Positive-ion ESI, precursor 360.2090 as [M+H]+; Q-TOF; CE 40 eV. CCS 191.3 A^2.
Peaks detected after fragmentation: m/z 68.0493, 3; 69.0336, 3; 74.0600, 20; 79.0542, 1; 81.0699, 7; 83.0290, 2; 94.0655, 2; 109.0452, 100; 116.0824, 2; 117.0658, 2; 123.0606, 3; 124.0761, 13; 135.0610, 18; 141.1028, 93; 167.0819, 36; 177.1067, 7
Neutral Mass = 359.2009
Precursor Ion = C20H27FN3O2+
Fragments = 167.0819 C8H11N2O2+; 141.1028 C7H13N2O+; 109.0452 C7H6F+
Diagnostic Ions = 109.0452 = fluorobenzyl
Formula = C20H26FN3O2
Rdbe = 9
Groups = amide, urea, benzene ring, aryl fluoride
Smiles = O=C(NC1CN(C(=O)NC(c2ccccc2F)C2CCCC2)C1)C1CC1
Name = N-[cyclopentyl(2-fluorophenyl)methyl]-3-cyclopropaneamidoazetidine-1-carboxamide
